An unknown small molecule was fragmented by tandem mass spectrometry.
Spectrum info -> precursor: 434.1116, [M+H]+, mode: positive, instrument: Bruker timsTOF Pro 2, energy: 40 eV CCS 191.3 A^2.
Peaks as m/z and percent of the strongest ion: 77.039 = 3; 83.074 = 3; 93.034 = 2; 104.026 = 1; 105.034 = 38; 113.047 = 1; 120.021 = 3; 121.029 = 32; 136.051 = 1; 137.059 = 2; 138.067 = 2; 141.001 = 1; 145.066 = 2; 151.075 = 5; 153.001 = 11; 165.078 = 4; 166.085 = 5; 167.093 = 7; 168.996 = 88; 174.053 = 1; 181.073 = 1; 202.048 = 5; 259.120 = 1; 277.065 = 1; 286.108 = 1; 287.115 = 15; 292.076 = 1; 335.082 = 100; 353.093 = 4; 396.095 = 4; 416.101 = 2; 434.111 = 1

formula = C16H18F3N5O4S
smiles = O=C(NCC(F)(F)F)c1cccc(S(=O)(=O)N2CCCC(c3nc(=O)[nH][nH]3)C2)c1
name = 3-{[3-(5-oxo-2,5-dihydro-1H-1,2,4-triazol-3-yl)piperidin-1-yl]sulfonyl}-N-(2,2,2-trifluoroethyl)benzamide
